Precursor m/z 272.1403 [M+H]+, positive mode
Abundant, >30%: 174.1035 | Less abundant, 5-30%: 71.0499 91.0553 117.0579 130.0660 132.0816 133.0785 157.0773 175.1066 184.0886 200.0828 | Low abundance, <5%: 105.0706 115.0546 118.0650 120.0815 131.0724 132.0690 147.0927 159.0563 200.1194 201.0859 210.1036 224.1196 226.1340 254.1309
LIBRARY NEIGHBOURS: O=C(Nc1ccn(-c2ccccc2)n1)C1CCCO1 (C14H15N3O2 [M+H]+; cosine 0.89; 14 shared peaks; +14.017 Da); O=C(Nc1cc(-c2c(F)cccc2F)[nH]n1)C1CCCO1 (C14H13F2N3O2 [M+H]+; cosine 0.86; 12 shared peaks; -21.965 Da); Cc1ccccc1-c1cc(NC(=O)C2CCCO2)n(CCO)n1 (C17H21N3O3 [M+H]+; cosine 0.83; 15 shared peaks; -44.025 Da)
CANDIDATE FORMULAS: C10H20F3N3S (+0.1 ppm), C15H17N3O2 (+3.5 ppm), C9H19F2N3O4 (-4.9 ppm), C10H23FNO4P (-6.8 ppm), C11H23ClFNO3 (-7.5 ppm); 19 CHNOPSFCl formulas within 10 ppm
FORMULA: C15H17N3O2
GROUPS: amide, benzene ring, pyrazole
SMILES: Cc1ccccc1-c1cc(NC(=O)C2CCCO2)[nH]n1
NAME: N-[3-(2-methylphenyl)-1H-pyrazol-5-yl]oxolane-2-carboxamide
INSTRUMENT: Bruker timsTOF Pro 2
COLLISION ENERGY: 40 eV
